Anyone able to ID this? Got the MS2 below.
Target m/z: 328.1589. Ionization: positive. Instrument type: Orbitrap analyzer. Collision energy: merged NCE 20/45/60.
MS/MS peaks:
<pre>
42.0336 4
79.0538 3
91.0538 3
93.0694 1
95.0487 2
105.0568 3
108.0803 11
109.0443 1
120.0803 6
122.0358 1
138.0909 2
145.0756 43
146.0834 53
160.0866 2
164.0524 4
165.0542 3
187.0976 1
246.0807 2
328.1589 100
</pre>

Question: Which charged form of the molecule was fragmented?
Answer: [M+H]+
Question: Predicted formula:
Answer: C17H21N5S
Question: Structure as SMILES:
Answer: c1(N(C)C)cccc(-c2nn3c(C4CCCCC4)nnc3s2)c1
